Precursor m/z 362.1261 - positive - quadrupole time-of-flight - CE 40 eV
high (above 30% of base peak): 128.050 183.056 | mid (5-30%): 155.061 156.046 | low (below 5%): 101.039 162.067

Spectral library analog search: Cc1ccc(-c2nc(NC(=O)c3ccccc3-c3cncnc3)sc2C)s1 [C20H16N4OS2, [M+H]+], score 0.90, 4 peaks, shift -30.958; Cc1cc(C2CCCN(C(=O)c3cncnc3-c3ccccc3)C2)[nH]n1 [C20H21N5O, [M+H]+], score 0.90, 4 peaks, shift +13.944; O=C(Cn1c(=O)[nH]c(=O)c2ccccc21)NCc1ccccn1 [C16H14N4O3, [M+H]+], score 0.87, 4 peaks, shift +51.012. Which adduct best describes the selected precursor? [M+H]+. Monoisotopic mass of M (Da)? 361.1175. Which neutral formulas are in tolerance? C19H15N5O3 (+3.7 ppm), C13H23ClF3N3OS (-3.9 ppm), C13H26ClFNO5P (-9.1 ppm); 85 CHNOPSFCl formulas within 10 ppm. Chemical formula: C19H15N5O3. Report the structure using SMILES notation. O=C(OCCn1nc2ccccn2c1=O)c1ccccc1-c1cncnc1.
